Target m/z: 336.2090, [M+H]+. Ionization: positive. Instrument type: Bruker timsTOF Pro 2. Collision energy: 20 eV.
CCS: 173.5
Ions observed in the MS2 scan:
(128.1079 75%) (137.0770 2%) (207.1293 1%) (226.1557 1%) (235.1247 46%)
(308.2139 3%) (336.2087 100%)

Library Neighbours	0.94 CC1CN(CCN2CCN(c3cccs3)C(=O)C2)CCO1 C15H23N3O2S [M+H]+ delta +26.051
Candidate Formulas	C18H26FN3O2 (+2.4 ppm), C13H27ClFN7 (+5.0 ppm), C21H25N3O (+5.9 ppm); 22 CHNOPSFCl formulas within 10 ppm
Formula	C18H26FN3O2
Precursor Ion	C18H27FN3O2+
Fragments	235.1247 C13H16FN2O+, 128.1079 C7H14NO+
Smiles	Cc1cc(F)ccc1C1C(=O)NCCN1CCN1CCOC(C)C1
